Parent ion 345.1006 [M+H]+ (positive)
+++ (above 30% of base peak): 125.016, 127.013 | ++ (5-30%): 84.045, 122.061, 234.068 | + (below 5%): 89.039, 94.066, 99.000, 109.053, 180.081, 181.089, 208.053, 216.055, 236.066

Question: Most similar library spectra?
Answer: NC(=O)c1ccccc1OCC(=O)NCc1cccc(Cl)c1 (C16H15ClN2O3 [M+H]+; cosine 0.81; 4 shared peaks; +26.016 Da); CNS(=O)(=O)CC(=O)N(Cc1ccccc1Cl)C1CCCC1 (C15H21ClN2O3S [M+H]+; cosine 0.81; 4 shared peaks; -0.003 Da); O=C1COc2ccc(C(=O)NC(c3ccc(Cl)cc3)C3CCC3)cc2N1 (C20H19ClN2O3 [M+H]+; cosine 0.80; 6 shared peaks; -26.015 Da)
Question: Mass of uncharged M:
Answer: 344.0928
Question: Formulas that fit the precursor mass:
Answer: C18H17ClN2O3 (+1.6 ppm), C12H12N10OS (+4.9 ppm), C10H18ClFN4O6 (+10.0 ppm); 92 CHNOPSFCl formulas within 10 ppm
Question: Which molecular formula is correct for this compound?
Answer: C18H17ClN2O3
Question: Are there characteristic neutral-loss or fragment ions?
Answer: 125.016 = chlorobenzyl
Question: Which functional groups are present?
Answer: amide; lactam; benzene ring; aryl chloride
Question: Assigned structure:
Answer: O=C1CCC(C(=O)Nc2ccccc2OCc2cccc(Cl)c2)N1
Question: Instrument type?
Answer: Bruker timsTOF Pro 2
Question: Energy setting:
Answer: 40 eV
Question: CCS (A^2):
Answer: 171.7
